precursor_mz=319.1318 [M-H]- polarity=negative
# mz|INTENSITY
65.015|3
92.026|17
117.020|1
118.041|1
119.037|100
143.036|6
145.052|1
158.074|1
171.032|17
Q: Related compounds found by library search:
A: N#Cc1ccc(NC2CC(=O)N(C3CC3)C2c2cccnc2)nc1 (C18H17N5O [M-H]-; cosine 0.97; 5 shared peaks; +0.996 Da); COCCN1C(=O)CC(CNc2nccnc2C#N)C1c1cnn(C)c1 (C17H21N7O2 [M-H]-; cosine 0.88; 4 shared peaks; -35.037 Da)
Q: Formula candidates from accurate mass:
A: C15H25ClO5 (+0.1 ppm), C17H16N6O (+1.6 ppm), C16H20N2O5 (+5.8 ppm), C15H26Cl2N2O (-9.8 ppm); 47 CHNOPSFCl formulas within 10 ppm
Q: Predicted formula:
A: C17H16N6O
Q: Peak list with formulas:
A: 171.032 C8H3N4O-; 143.036 C7H3N4-; 119.037 C5H3N4-; 92.026 C4H2N3-
Q: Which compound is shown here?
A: 5-{[(2S,3R)-1-cyclopropyl-5-oxo-2-(pyridin-3-yl)pyrrolidin-3-yl]amino}pyrazine-2-carbonitrile
Q: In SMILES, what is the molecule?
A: c1cncc(C2C(Nc3cnc(C#N)cn3)CC(=O)N2C2CC2)c1
Q: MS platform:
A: Bruker timsTOF Pro 2
Q: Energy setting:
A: 40 eV
Q: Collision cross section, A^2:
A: 176.0
